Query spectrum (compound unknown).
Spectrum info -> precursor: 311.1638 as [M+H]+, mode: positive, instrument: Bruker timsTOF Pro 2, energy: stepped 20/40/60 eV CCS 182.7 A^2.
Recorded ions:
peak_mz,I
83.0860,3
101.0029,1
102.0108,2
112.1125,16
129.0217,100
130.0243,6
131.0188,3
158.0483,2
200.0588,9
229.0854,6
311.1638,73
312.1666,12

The [M+H]+ assignment implies a neutral mass of 311.1638 - 1.0073 = 310.1565 Da.
Elemental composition C15H23ClN4O (+1.6 ppm, RDBE 6), picked from 32 formulas within 10 ppm.
Key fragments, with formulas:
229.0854 C9H14ClN4O+, loss of C6H10
200.0588 C8H11ClN3O+, loss of C7H13N
129.0217 C5H6ClN2+, loss of C10H18N2O
112.1125 C7H14N+, loss of C8H10ClN3O
83.0860 C6H11+, loss of C9H13ClN4O
Which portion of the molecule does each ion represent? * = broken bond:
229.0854 *N1CC(C(=O)NCc2nn(C)cc2Cl)C1
129.0217 *Cc1nn(C)cc1Cl
83.0860 *C1CCCCC1
The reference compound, Cn1cc(Cl)c(CNC(=O)C2CN(C3CCCCC3)C2)n1, has the formula C15H23ClN4O.
